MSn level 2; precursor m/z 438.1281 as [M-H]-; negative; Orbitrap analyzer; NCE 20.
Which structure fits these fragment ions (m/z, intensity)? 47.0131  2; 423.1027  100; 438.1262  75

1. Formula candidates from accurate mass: C26H21N3O2S (-0.2 ppm), C19H24ClFN5O2P (+3.1 ppm), C17H29NO8S2 (+4.4 ppm), C16H28ClFN5O2PS (-4.6 ppm); 121 CHNOPSFCl formulas within 5 ppm
2. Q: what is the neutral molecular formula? C26H21N3O2S
3. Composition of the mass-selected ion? C26H20N3O2S-
4. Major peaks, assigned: 423.1027 C25H17N3O2S-
5. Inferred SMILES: c1(-c2nc(-c3ccc4cc(OC)ccc4c3)c(-c3ccncc3)[nH]2)ccc([S+](C)[O-])cc1
